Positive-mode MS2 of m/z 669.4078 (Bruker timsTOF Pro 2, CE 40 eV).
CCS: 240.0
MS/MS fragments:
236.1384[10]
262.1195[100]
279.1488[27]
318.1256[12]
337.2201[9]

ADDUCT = [2M+H]+
NEUTRAL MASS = 334.2005
FORMULA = C17H26N4O3
FRAGMENTS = 262.1195 C13H16N3O3+; 236.1384 C12H18N3O2+
SMILES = Cc1ccc(C(=O)N(C)C)cc1NCC(=O)NC(=O)NC(C)(C)C
